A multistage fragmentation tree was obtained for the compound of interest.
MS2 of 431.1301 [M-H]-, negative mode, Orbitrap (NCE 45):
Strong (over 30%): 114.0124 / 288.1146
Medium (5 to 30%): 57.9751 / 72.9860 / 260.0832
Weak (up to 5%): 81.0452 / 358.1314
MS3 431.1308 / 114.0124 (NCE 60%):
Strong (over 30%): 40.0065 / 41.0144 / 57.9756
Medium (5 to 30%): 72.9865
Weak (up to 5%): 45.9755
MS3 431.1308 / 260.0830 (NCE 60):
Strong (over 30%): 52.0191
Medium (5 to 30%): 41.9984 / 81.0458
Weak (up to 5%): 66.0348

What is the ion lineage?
C19H20FN6O3S-, minus C16H16FN3O3 gives C3H4N3S-
C19H20FN6O3S-, minus C3H10FN3O2S gives C16H10N3O-
Formula	C19H21FN6O3S
Smiles	Cc1nnc(NC(=O)CN2CCC3(CC2)NC(=O)N(Cc2ccc(F)cc2)C3=O)s1
